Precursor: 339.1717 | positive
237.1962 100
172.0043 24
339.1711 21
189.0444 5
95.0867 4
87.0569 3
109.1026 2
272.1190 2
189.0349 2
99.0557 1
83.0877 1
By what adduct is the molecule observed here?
[M+Na]+
What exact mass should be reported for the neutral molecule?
316.1821
Formula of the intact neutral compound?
C15H28N2O3S
Exercise: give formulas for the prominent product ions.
237.1962 C14H25N2O+, 172.0043 C4H7NNaO3S+, 95.0867 C7H11+, 87.0569 C3H7N2O+
Groups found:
sulfone, urea, pyrrolidine
2D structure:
CS(=O)(=O)CCNC(=O)N1CCCC1CC1CCCCC1
Instrument:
Bruker timsTOF Pro 2
CE:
40 eV
Collision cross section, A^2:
183.1
